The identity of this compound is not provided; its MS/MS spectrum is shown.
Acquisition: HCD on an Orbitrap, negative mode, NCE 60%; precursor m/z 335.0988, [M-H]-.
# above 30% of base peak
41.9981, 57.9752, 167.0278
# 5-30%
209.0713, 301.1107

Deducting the [M-H]- adduct from the precursor gives 335.0988 + 1.0073 = 336.1061 Da.
Taking C17H21ClN2OS from the 36 candidates at 5 ppm (-0.7 ppm error, RDBE 8).
Fragment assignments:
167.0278 C7H7N2OS-, loss of C10H13Cl
41.9981 CNO-, loss of C16H20ClNS; cyanate
It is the C17H21ClN2OS compound drawn as O=c1nc(SCc2ccccc2Cl)[nH]c(C)c1CCCCC.
